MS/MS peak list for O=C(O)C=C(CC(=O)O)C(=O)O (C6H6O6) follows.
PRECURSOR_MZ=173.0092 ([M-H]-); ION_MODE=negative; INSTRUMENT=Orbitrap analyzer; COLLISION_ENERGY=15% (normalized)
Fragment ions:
85.0291  100
111.0084  11
129.0189  44
173.0085  6
